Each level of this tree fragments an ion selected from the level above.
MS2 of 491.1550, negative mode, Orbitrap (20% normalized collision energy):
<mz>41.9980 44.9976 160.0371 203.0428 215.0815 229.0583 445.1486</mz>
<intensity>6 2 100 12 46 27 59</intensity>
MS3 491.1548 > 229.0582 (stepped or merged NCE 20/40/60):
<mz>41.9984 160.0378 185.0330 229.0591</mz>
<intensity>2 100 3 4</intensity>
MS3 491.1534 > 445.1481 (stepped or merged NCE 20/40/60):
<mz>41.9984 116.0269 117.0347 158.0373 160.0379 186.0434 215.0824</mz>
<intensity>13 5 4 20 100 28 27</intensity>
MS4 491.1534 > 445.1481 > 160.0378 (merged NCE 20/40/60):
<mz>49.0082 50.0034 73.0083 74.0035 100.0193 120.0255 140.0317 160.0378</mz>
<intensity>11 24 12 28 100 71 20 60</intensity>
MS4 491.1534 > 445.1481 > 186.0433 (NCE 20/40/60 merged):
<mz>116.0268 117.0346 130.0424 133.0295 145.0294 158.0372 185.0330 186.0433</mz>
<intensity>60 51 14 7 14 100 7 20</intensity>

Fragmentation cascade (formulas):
C23H22F3N4O5- -(CH2O2)-> C22H20F3N4O3- -(C15H15N3O3)-> C7H5F3N-
C23H22F3N4O5- -(CH2O2)-> C22H20F3N4O3- -(C12H14F3N2O)-> C10H6N2O2-
So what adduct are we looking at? [M+HCOO]-
What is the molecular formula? C22H21F3N4O3
Report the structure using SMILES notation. CCOc1ccc(-c2ccc(=O)n(CCNC(=O)Nc3ccc(C(F)(F)F)cc3)n2)cc1
